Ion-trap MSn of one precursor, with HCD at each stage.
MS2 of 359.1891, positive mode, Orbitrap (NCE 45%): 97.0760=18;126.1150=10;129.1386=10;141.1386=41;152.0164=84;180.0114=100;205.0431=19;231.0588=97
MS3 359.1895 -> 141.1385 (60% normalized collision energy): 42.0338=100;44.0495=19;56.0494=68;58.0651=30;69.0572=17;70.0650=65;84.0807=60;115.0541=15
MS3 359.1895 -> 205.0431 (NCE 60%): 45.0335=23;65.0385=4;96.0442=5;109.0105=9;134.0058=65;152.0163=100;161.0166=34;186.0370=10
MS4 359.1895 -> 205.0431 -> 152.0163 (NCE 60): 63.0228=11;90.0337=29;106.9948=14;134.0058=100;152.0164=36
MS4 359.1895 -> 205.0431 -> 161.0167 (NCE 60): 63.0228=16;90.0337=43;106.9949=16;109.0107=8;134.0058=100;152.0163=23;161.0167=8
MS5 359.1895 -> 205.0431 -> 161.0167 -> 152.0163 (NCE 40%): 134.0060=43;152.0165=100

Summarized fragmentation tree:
C19H27N4OS+ -(C11H10N2OS)-> C8H17N2+
C19H27N4OS+ -(C9H18N2)-> C10H9N2OS+ -(C3H3N)-> C7H6NOS+
C19H27N4OS+ -(C9H18N2)-> C10H9N2OS+ -(C2H4O)-> C8H5N2S+
How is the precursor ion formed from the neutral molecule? [M+H]+
Neutral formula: C19H26N4OS
Structure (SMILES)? CC(C)N1CCN(C2CCN(C(=O)c3nccc4ccsc34)C2)CC1
